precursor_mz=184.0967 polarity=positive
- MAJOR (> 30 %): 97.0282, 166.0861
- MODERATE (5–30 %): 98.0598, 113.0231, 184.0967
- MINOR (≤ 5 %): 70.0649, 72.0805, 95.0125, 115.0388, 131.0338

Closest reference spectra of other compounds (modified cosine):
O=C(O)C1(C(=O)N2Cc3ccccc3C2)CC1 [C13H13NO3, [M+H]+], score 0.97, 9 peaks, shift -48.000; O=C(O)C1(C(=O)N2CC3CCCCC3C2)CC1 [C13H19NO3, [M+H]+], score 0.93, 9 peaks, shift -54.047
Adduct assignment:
[M+H]+
Which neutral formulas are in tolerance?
C7H15F2NS (+0.5 ppm), C9H13NO3 (-0.7 ppm), C4H14ClN5O (+4.0 ppm)
What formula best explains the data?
C9H13NO3
Ion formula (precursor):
C9H14NO3+
Fragment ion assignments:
166.0861 C9H12NO2+, 113.0231 C5H5O3+, 97.0282 C5H5O2+
Which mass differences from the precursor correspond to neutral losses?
H2O (water) to 166.0861; C4H9N (pyrrolidine) to 113.0231
Candidate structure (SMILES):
O=C(O)C1(C(=O)N2CCCC2)CC1
Instrument:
Orbitrap ID-X
Energy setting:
20% (normalized)
